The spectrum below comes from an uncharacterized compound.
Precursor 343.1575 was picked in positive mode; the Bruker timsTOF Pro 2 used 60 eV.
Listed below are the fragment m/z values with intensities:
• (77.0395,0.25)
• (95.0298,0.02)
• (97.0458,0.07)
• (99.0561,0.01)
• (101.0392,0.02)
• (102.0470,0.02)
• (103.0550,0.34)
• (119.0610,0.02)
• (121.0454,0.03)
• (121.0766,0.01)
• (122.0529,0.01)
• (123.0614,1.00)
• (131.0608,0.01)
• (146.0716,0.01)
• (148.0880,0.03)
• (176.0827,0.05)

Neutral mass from [M+H]+: 343.1575 - 1.0073 = 342.1502 Da.
Accurate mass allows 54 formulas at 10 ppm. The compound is C18H19FN4O2 (+3.0 ppm, 11 rings plus double bonds).
Consistent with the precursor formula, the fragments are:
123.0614 C8H8F+, loss of C10H12N4O2
97.0458 C6H6F+, loss of C12H14N4O2
Candidate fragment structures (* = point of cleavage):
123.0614 *Cc1ccc(C)c(F)c1
97.0458 *c1ccc(*)c(F)c1
The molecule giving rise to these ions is Cc1ccc(CNC(=O)c2cc(N3CCNC(=O)C3)ccn2)cc1F (C18H19FN4O2).
